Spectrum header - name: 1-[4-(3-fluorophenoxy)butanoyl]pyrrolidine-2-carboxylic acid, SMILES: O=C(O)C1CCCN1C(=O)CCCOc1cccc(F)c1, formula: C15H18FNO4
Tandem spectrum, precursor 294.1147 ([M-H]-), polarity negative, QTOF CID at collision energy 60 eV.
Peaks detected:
High: m/z 111.025; 114.056
Mid: m/z 91.019
CCS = 239.4
